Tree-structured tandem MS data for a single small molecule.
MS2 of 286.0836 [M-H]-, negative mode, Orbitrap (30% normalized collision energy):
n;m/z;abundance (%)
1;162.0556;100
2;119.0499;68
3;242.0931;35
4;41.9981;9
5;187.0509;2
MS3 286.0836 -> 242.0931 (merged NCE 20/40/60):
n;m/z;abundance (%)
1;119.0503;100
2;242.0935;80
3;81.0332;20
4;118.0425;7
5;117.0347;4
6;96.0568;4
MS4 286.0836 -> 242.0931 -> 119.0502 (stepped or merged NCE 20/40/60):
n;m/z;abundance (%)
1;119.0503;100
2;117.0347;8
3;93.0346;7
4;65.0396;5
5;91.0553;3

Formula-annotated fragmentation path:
C14H12N3O4- -(CO2)-> C13H12N3O2- -(C5H5N3O)-> C8H7O-
Q: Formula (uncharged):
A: C14H13N3O4
Q: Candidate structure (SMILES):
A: c1cn(CC(=O)O)nc1NC(=O)c1ccc2c(c1)CCO2
